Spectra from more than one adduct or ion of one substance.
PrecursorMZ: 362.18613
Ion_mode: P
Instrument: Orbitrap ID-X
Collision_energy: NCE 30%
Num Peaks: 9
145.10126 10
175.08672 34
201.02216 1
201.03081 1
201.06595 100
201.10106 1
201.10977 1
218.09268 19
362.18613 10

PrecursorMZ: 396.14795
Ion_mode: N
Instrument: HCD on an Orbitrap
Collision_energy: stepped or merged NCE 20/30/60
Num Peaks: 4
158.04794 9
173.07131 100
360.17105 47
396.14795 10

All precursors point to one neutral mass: 361.1789 from 362.18613 as [M+H]+, 361.1785 from 396.14795 as [M+Cl]-.
1. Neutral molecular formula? C22H23N3O2
2. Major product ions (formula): from the [M+H]+ precursor, 218.09268 C11H12N3O2+, 201.06595 C11H9N2O2+, 175.08672 C10H11N2O+, 145.10126 C11H13+
3. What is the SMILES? Cn1c(=O)ccc2ccc(NC(=O)NC3(C)CCCc4ccccc43)cc21
